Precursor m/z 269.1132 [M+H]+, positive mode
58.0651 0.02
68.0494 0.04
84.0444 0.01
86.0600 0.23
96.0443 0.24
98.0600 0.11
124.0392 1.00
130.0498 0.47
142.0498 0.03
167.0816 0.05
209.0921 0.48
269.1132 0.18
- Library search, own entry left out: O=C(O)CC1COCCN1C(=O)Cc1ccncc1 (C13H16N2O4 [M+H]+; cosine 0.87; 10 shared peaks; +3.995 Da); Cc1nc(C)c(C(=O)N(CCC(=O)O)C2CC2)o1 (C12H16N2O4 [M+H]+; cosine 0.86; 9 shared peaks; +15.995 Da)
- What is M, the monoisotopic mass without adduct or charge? 268.1059
- What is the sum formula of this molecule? C12H16N2O5
- What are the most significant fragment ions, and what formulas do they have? 209.0921 C10H13N2O3+; 167.0816 C8H11N2O2+; 130.0498 C5H8NO3+; 124.0392 C6H6NO2+; 98.0600 C5H8NO+; 96.0443 C5H6NO+; 86.0600 C4H8NO+; 68.0494 C4H6N+
- Sum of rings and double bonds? 6
- SMILES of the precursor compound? c1(C(=O)N2CCOCC2CC(=O)O)oc(C)nc1C
- Instrument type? Orbitrap ID-X
- CE: 30% (normalized)
